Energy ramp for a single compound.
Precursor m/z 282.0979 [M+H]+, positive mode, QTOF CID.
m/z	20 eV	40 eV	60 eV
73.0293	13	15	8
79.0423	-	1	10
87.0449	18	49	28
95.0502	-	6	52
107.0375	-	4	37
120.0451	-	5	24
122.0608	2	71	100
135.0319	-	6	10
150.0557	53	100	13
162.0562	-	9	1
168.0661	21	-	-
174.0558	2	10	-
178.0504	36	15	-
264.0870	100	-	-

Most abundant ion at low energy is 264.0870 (C13H14NO5+); at high energy it is 122.0608 (C7H8NO+).
Fragments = 264.0870 C13H14NO5+; 178.0504 C9H8NO3+; 174.0558 C10H8NO2+; 168.0661 C8H10NO3+; 150.0557 C8H8NO2+; 135.0319 C7H5NO2+; 122.0608 C7H8NO+; 120.0451 C7H6NO+
Formula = C13H15NO6
Smiles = COc1ccc(NC(=O)C2COCCO2)c(C(=O)O)c1
Name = 2-(1,4-dioxane-2-amido)-5-methoxybenzoic acid
